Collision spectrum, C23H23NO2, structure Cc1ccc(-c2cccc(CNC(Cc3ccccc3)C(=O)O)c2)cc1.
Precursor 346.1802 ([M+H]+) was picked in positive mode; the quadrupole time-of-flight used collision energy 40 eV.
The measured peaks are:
intense (over 30%): 181.1017 [C14H13+]. moderate (5 to 30%): 166.0781 [C13H10+] / 165.0705 [C13H9+].
